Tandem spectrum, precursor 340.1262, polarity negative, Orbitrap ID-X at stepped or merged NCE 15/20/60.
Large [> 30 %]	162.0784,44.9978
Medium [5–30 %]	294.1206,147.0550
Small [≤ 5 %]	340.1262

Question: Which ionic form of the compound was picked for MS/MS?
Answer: [M+HCOO]-
Question: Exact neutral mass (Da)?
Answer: 295.1281
Question: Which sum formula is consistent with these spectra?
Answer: C12H17N5O4
Question: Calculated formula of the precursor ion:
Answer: C13H18N5O6-
Question: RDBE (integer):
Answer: 7
Question: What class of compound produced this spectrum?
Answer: Nucleosides, nucleotides, and analogues / Purine nucleosides
Question: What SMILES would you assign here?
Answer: C(O)C1OC(n2cnc3c(N(C)C)ncnc32)C(O)C1O
Question: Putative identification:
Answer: N6,N6-Dimethyladenosine
